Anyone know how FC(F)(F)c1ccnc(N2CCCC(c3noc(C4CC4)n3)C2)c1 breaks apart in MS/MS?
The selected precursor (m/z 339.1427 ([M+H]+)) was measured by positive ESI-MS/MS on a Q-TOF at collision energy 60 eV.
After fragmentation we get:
146.0223 999 C6H3F3N+
226.0599 691
201.0648 612 C9H8F3N2+
254.0907 396
175.0490 369 C7H6F3N2+
199.0487 215 C9H6F3N2+
187.0494 202 C8H6F3N2+
227.0740 172
126.0160 121
200.0560 117 C9H7F3N2+
186.0433 95
164.0334 91
173.0339 88 C7H4F3N2+
181.0584 76
229.0958 74 C11H12F3N2+
148.0377 56 C6H5F3N+
